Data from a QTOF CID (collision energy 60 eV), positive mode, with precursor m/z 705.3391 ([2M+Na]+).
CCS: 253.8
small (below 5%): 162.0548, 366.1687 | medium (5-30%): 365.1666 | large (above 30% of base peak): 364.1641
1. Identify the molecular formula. C19H23N3O3
2. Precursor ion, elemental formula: C38H46N6NaO6+
3. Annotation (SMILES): O=C1CCCCN1CC(=O)N1CCCCC1c1nc2ccccc2o1
